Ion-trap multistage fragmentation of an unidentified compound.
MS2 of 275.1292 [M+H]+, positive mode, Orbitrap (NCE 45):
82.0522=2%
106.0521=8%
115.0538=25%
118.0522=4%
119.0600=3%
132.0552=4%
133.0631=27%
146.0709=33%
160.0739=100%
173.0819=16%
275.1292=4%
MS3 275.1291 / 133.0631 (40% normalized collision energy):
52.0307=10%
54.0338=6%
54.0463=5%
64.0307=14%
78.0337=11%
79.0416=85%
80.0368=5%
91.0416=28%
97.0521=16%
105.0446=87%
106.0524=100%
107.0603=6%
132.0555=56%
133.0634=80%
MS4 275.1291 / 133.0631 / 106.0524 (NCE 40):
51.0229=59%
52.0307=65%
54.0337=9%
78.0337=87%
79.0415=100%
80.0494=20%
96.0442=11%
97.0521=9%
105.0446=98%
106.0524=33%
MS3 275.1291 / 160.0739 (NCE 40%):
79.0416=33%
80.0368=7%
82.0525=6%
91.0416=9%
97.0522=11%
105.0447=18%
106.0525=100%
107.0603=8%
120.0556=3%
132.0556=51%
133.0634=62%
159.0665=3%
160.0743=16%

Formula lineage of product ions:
C17H15N4+, minus C9H7 gives C8H8N4+
Q: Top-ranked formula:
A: C17H14N4
Q: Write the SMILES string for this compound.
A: C(#Cc1ccccc1)CNc1ccc(-n2cncn2)cc1
